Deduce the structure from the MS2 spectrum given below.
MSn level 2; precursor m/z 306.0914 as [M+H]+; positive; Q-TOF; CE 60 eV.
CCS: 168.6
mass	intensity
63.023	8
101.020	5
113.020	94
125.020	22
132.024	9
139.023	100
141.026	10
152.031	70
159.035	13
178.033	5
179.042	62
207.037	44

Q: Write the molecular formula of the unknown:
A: C12H9F2N7O
Q: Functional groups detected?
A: amide, benzene ring, pyrazole, aryl fluoride
Q: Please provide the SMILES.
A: c1ccc(F)c(-n2ccc(C(=O)NCc3nnn[nH]3)n2)c1F
